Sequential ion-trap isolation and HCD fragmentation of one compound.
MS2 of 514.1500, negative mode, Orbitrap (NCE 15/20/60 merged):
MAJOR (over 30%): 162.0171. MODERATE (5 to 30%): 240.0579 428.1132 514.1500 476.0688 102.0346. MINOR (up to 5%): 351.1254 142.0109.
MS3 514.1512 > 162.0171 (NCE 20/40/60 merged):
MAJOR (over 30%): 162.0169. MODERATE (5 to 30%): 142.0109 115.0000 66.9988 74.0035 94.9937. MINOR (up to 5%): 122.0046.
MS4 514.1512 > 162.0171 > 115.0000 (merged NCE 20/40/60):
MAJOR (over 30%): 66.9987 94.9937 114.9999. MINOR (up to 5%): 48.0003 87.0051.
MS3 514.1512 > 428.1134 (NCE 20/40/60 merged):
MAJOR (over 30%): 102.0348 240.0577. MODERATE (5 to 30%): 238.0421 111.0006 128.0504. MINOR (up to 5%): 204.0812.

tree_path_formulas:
C27H24ClF3N3O2- -(C21H21ClN2O)-> C6H3F3NO- -(CH2FN)-> C5HF2O-
Ionization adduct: [M-H]-. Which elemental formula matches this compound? C27H25ClF3N3O2. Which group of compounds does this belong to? Stilbenes. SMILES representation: CC(NC(=O)C(C)(C)Oc1ccc(C(F)(F)F)cn1)C(Cc1ccc(Cl)cc1)c1cccc(C#N)c1.
